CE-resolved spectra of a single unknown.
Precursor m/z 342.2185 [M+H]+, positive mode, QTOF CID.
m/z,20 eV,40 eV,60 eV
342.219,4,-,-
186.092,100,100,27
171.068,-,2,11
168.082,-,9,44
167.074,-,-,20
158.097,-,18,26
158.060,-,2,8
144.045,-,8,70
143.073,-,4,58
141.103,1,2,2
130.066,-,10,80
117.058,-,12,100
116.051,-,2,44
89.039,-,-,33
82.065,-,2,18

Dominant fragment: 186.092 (C12H12NO+) at low energy, 117.058 (C8H7N+) at high energy.
fragments	186.092 C12H12NO+, 171.068 C11H9NO+, 168.082 C12H10N+, 167.074 C12H9N+, 158.097 C11H12N+, 144.045 C9H6NO+, 143.073 C10H9N+, 130.066 C9H8N+
formula	C20H27N3O2
name	N-[(1-acetylpyrrolidin-3-yl)methyl]-N-methyl-1-propyl-1H-indole-2-carboxamide
smiles	CCCn1c(C(=O)N(C)CC2CCN(C(C)=O)C2)cc2ccccc21
